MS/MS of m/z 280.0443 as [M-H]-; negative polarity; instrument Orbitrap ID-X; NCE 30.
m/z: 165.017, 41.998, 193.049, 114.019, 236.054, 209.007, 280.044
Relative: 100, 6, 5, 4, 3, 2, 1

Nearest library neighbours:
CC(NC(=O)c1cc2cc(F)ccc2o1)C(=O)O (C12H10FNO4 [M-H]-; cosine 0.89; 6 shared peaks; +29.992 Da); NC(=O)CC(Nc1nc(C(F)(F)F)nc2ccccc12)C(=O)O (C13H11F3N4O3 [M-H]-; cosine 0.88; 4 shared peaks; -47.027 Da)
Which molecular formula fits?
C13H12FNO3S
Key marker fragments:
41.998 = cyanate
Structure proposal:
Cc1c(C(=O)NC(C)C(=O)O)sc2ccc(F)cc12
